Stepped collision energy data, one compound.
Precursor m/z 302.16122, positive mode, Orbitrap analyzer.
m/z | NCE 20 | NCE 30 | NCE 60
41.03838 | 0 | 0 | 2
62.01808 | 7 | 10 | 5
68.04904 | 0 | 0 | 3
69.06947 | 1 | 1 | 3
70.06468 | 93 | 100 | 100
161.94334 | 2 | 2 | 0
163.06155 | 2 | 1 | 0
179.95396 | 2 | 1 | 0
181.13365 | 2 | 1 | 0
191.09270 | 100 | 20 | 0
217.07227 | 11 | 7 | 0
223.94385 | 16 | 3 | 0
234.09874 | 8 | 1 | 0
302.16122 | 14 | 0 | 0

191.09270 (C9H11N4O+) rules the low-energy spectrum, and 70.06468 (C4H8N+) rules the high-energy one.
How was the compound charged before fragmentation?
[M+H]+
Annotate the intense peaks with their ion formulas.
217.07227 C10H9N4O2+; 191.09270 C9H11N4O+; 70.06468 C4H8N+
Formula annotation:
C15H19N5O2
Structure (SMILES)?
N#Cc1nccnc1OC1CCN(C(=O)NC2CCCC2)C1
